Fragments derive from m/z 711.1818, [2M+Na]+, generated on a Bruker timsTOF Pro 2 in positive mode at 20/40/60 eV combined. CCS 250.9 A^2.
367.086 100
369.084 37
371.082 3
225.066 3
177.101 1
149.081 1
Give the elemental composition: C15H21ClN2O3S
Proposed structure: O=C(CCNS(=O)(=O)Cc1ccccc1Cl)N1CCCCC1
